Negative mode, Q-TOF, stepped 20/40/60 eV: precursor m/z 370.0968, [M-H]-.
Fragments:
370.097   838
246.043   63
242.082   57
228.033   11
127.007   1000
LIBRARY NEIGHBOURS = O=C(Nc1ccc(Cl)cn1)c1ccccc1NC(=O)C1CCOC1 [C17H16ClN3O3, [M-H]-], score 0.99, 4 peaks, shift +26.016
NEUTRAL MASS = 371.1037
FORMULA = C19H18ClN3O3
SMILES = O=C(Nc1ccc(Cl)cn1)c1ccccc1NC(=O)C1CC2CCC1O2
